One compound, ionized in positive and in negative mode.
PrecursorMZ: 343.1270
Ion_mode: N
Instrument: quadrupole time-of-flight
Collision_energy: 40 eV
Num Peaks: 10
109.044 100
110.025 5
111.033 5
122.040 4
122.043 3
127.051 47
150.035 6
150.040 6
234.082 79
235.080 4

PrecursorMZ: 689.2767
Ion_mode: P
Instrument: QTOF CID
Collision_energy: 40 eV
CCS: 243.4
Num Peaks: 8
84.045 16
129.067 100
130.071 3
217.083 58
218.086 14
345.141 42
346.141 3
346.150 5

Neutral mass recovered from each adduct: 344.1343 from 343.1270 as [M-H]-, 344.1347 from 689.2767 as [2M+H]+.
1. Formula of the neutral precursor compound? C19H18F2N2O2
2. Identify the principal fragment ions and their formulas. from the [2M+H]+ precursor, 345.141 C19H19F2N2O2+, 217.083 C14H11F2+, 129.067 C5H9N2O2+, 84.045 C4H6NO+
3. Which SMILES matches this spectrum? O=C1CCC(C(=O)NC(Cc2cccc(F)c2)c2cccc(F)c2)N1
4. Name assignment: (2R)-N-[1,2-bis(3-fluorophenyl)ethyl]-5-oxopyrrolidine-2-carboxamide
